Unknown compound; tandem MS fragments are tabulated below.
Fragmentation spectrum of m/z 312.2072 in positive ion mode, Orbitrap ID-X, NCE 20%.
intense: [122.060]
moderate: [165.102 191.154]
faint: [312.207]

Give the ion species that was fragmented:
[M+H]+
State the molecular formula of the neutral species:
C19H25N3O
Which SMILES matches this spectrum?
CCc1ccc(C2CN(C(=O)c3cc(C)[nH]c3C)CCN2)cc1
